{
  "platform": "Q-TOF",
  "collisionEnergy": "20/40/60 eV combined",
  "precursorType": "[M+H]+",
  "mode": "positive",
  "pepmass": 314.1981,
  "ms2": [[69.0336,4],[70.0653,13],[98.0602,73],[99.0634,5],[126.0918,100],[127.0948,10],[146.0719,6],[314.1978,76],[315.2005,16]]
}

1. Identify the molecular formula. C17H23N5O
2. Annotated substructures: lactam; tertiary amine; aniline nitrogen; nitrile; pyridine; piperazine
3. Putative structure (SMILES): N#Cc1ccnc(N2CCN(CCCN3CCCC3=O)CC2)c1
